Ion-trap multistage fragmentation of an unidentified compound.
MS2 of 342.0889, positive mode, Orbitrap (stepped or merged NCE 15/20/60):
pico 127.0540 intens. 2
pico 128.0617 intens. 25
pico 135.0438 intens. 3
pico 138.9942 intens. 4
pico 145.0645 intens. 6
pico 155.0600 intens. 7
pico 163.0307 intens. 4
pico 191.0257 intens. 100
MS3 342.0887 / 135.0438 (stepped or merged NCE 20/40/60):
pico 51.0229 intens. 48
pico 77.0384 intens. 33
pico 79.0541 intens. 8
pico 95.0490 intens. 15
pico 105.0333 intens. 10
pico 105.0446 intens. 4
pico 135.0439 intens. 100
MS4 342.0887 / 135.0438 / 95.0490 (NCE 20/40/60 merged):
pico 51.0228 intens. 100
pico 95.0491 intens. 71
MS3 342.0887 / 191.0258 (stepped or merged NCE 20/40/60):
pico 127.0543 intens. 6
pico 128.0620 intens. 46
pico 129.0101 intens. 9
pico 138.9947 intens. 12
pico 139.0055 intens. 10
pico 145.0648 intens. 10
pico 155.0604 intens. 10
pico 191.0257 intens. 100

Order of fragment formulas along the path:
C19H17ClNO3+, minus C11H10ClNO gives C8H7O2+, minus C2O gives C6H7O+
C19H17ClNO3+, minus C8H9NO2 gives C11H8ClO+
Which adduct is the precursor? [M+H]+. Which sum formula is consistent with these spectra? C19H16ClNO3. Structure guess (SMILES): Clc1cccc(-c2ccc(CNCc3ccc4c(c3)OCO4)o2)c1.
